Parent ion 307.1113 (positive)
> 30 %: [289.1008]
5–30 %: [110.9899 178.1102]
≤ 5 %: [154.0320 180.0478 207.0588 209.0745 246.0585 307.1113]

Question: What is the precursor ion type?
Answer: [M+H]+
Question: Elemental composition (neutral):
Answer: C15H18N2O3S
Question: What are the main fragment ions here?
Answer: 289.1008 C15H17N2O2S+, 246.0585 C13H12NO2S+, 209.0745 C10H13N2OS+, 178.1102 C10H14N2O+, 154.0320 C7H8NOS+, 110.9899 C5H3OS+
Question: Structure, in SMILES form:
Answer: O=C(c1cccs1)N1CCN(CC(O)c2ccco2)CC1
Question: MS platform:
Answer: Orbitrap ID-X
Question: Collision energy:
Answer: 20% (normalized)
